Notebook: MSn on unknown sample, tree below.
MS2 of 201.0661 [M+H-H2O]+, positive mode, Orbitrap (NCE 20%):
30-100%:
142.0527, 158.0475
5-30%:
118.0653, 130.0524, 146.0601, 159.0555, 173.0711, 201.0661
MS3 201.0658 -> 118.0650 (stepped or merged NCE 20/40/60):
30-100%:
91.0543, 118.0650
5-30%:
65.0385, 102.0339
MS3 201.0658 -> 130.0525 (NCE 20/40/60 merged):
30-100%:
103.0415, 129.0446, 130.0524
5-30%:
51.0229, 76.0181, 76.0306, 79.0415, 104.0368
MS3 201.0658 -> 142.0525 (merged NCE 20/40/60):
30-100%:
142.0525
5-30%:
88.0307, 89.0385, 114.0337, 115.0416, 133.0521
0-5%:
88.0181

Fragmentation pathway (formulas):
C11H9N2O2+ -(C3H3O2)-> C8H6N2+
C11H9N2O2+ -(C2H3O2)-> C9H6N2+
Suggest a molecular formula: C11H10N2O3. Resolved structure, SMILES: COc1ccc(-n2ccc(C(=O)O)n2)cc1. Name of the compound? 1-(4-methoxyphenyl)-1H-pyrazole-3-carboxylic acid.
